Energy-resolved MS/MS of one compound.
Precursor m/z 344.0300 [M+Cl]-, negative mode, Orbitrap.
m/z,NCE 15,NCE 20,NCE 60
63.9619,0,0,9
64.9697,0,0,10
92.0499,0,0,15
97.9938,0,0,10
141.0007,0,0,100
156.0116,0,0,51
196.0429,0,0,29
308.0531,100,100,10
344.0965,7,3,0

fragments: 308.0531 C13H14N3O2S2-, 196.0429 C9H10NO2S-, 64.9697 HO2S-
formula: C13H15N3O2S2
smiles: O=S(=O)(NC1CCN(c2nccs2)C1)c1ccccc1
